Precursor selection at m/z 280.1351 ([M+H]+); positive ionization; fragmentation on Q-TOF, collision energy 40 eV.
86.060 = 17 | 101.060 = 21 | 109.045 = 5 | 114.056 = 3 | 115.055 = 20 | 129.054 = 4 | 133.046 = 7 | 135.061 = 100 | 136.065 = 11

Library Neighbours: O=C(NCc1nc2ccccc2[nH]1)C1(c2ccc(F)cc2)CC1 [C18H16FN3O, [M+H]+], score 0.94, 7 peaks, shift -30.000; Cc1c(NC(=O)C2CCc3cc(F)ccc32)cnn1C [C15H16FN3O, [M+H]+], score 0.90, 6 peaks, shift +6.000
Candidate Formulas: C15H18FNO3 (+2.7 ppm), C13H20F3NS (+3.5 ppm), C18H17NO2 (+6.8 ppm); 18 CHNOPSFCl formulas within 10 ppm
Formula: C15H18FNO3
Fragments: 135.061 C9H8F+; 101.060 C5H9O2+; 86.060 C4H8NO+
Diagnostic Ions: 109.045 = fluorobenzyl
Smiles: COC(=O)CCCC(=O)NC1CCc2ccc(F)cc21
